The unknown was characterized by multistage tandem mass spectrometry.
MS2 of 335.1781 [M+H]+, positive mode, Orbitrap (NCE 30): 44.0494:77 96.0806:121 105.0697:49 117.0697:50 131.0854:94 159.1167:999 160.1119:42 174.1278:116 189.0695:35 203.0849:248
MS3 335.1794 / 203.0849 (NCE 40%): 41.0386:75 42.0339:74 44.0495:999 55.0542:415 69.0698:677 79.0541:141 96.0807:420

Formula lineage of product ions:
C18H27N2O2S+, minus C10H12 gives C8H15N2O2S+
formula	C18H26N2O2S
smiles	C(#N)CC(C)(C)CS(=O)(=O)N1CC(c2ccccc2C)CC1C
